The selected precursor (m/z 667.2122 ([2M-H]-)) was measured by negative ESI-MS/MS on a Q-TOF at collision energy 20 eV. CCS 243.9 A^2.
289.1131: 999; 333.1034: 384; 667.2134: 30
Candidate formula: C15H18N4O3S
Fragmentation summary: 289.1131 C14H17N4OS-
Structure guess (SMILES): CCc1ccsc1C(=O)N1CCCC(n2cc(C(=O)O)nn2)C1
